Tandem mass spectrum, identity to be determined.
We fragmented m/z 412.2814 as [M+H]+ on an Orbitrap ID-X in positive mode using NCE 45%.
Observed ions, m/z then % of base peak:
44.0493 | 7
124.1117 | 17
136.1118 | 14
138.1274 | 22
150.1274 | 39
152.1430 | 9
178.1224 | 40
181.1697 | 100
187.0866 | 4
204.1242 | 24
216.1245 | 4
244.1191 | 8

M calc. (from [M+H]+): 412.2814 - 1.0073 = 411.2741 Da
Searched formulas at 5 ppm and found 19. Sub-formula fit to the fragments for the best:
C22H33N7O -1.3 ppm, 99%
C21H37N3O5 +2.0 ppm, 86%
C19H34FN7O2 -4.1 ppm, 94%
Final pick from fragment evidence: C22H33N7O, at -1.3 ppm, RDBE 10.
Annotated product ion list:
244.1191 C12H14N5O+, loss of C10H20N2
204.1242 C10H14N5+, loss of C12H20N2O
181.1697 C11H21N2+, loss of C11H13N5O
178.1224 C11H16NO+, loss of C11H18N6
152.1430 C10H18N+, loss of C12H16N6O
150.1274 C10H16N+, loss of C12H18N6O
138.1274 C9H16N+, loss of C13H18N6O
136.1118 C9H14N+, loss of C13H20N6O
124.1117 C8H14N+, loss of C14H20N6O
These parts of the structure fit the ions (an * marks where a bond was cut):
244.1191 *CC(=O)Nc1cc(C)nn1-c1nc(C)cc(C)n1
204.1242 *Nc1cc(C)nn1-c1nc(C)cc(C)n1
181.1697 *CN1CCCC2(CCN(C)CC2)C1
152.1430 *CCCC1(C*)CCN(C)CC1
It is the C22H33N7O compound drawn as Cc1cc(C)nc(-n2nc(C)cc2NC(=O)CN2CCCC3(CCN(C)CC3)C2)n1.
